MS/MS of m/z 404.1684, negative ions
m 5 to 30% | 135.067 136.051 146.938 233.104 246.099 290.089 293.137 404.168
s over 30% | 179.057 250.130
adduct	[M-H]-
candidate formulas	C17H23N7O5 (-1.0 ppm), C17H28F5NO2S (-1.0 ppm), C16H33ClFNO5S (+1.2 ppm), C25H27NO2S (-1.4 ppm); 55 CHNOPSFCl formulas within 5 ppm
formula	C17H23N7O5
precursor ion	C17H22N7O5-
class	Amino acids, peptides, and analogues
smiles	CN1C(=O)CC(C(=O)NC(Cc2cnc[nH]2)C(=O)N2CCCC2C(N)=O)NC1=O
name	Taltirelin
instrument	Orbitrap ID-X
collision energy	NCE 20%
